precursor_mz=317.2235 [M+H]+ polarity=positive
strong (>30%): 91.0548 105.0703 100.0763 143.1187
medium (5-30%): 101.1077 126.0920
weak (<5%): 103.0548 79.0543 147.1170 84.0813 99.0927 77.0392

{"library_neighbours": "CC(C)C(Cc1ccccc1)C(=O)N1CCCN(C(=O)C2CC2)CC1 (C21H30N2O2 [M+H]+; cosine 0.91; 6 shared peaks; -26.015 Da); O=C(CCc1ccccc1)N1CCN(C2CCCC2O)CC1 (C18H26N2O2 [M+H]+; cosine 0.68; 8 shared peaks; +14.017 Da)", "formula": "C19H28N2O2", "precursor_ion": "C19H29N2O2+", "diagnostic_ions": "91.0548 = benzyl/tropylium", "smiles": "CCC(C)C(C(=O)N1CCCN(C(C)=O)CC1)c1ccccc1", "instrument": "Bruker timsTOF Pro 2", "collision_energy": "40 eV", "ccs": "171.4"}
